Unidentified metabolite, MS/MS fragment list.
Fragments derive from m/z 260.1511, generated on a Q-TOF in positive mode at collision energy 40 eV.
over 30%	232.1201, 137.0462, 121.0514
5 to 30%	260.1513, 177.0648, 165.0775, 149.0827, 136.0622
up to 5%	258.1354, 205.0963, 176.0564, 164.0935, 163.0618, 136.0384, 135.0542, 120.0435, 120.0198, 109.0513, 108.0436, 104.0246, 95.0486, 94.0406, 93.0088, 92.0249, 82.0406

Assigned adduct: [M+H]+. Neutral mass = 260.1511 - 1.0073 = 259.1438 Da.
Within 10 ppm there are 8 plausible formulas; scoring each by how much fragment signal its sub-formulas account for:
C13H17N5O +2.0 ppm, 98%
C10H18FN5O2 -2.4 ppm, 3%
C13H25NS2 +3.8 ppm, 8%
No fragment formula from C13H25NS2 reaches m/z 121.0514, yet C13H17N5O explains it as C5H5N4+.
The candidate C13H17N5O wins on explained fragment intensity; error +2.0 ppm, RDBE 8.
Annotated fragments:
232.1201 C11H14N5O+, loss of ethylene (C2H4)
177.0648 C7H7N5O+, loss of C6H11
136.0622 C5H6N5+, loss of C8H12O
135.0542 C7H7N2O+, loss of C6H11N3
121.0514 C5H5N4+, loss of C8H13NO
120.0435 C7H6NO+, loss of C6H12N4
94.0406 C4H4N3+, loss of C9H14N2O
Q: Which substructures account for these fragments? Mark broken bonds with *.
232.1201 *Nc1cnc(-c2noc(CC3(C)CC3)n2)cn1
135.0542 *c1noc(CC2(C)CC2)n1
94.0406 *Nc1cnc(*)cn1
So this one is N-ethyl-5-{5-[(1-methylcyclopropyl)methyl]-1,2,4-oxadiazol-3-yl}pyrazin-2-amine, C13H17N5O, with SMILES c1(-c2cnc(NCC)cn2)noc(CC2(C)CC2)n1.
